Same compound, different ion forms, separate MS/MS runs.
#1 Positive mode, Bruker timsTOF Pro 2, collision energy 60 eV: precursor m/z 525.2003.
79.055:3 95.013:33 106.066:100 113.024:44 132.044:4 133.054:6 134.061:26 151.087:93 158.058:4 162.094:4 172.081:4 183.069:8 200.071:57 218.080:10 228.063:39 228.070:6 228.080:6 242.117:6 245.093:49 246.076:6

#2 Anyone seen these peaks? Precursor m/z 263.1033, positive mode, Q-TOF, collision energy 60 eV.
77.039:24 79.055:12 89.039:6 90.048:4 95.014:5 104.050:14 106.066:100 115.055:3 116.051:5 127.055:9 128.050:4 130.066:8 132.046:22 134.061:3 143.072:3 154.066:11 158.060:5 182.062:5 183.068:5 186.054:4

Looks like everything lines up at 262.0965 from 525.2003 as [2M+H]+; 262.0960 from 263.1033 as [M+H]+ neutral.
Q: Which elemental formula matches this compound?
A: C13H14N2O4
Q: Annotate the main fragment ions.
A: from the [M+H]+ precursor, 132.046 C8H6NO+, 106.066 C7H8N+, 104.050 C7H6N+, 79.055 C6H7+, 77.039 C6H5+
Q: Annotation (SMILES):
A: NC(=O)Cc1ccc(NC(=O)C2(C(=O)O)CC2)cc1
